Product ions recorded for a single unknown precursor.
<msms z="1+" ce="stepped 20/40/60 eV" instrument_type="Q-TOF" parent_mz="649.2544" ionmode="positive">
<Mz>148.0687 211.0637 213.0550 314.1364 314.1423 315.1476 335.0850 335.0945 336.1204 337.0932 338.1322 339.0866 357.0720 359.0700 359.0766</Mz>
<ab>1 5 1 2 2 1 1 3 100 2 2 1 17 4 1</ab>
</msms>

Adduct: [2M+Na]+
Neutral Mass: 313.1314
Precursor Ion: C36H38N2NaO8+
Fragments: 336.1204 C18H19NNaO4+, 211.0637 C13H9NO2+
Formula: C18H19NO4
Rdbe: 10
Groups: ester, amide, phenol, methoxy, benzene ring, piperidine
Smiles: COC(=O)C1CCN(C(=O)c2cc3ccccc3cc2O)CC1
Name: methyl 1-(3-hydroxynaphthalene-2-carbonyl)piperidine-4-carboxylate
